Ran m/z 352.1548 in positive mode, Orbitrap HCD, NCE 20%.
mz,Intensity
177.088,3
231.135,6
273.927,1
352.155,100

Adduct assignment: [M+H]+. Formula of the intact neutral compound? C14H21N7O2S. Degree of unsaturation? 8. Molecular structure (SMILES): Cn1c(-c2ccn[nH]2)nnc1N1CCC(N2CCCS2(=O)=O)CC1.
